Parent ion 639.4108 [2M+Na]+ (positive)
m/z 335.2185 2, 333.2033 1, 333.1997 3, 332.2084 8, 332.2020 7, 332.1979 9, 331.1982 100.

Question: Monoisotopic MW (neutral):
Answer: 308.2100
Question: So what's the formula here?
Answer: C17H28N2O3
Question: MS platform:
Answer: Bruker timsTOF Pro 2
Question: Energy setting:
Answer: 40 eV
Question: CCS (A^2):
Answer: 259.8
